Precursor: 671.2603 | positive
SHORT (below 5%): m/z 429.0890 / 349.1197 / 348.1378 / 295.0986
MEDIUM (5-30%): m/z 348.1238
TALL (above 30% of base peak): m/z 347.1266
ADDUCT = [2M+Na]+
FORMULA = C13H20N6O2S
INSTRUMENT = Bruker timsTOF Pro 2
COLLISION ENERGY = 20 eV
CCS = 237.2
